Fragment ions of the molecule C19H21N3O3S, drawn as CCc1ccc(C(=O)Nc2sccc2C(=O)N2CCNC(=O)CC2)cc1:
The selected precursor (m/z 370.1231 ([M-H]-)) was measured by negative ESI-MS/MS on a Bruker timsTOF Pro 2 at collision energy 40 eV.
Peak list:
dominant [above 30% of base peak]: 123.986 [C5H2NOS-], 148.077 [C9H10NO-], 230.065 [C13H12NOS-], 245.130, 255.060 [C14H11N2OS-]
intermediate [5-30%]: 70.030 [C3H4NO-], 95.992 [C4H2NS-], 97.000 [C4H3NS-], 105.071 [C8H9-], 149.060, 174.092, 237.059, 299.085 [C16H15N2O2S-], 370.123 [C19H20N3O3S-]
minor [below 5%]: 147.080, 177.013 [C8H5N2OS-], 240.037 [C13H8N2OS-], 299.093, 336.135
CCS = 190.4
